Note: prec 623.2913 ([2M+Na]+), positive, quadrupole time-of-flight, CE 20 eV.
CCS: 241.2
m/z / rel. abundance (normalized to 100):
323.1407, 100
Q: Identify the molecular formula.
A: C14H24N2O3S
Q: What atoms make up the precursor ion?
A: C28H48N4NaO6S2+
